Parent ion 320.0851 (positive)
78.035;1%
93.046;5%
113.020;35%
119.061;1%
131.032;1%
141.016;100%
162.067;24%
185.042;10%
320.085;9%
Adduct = [M+H]+
Formula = C15H11F2N3O3
Fragments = 185.042 C9H7F2O2+; 141.016 C7H3F2O+; 113.020 C6H3F2+
Rdbe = 11
Smiles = O=c1n(CCOC(=O)c2ccc(F)c(F)c2)nc2ccccn12
Instrument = Bruker timsTOF Pro 2
Collision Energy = stepped 20/40/60 eV
Ccs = 169.5
